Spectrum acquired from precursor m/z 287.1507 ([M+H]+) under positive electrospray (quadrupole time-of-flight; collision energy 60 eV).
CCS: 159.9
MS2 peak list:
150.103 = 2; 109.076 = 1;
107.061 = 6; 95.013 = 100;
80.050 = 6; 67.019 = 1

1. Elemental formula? C15H18N4O2
2. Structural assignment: Cc1cnc(C)c(N2CCN(C(=O)c3ccco3)CC2)n1
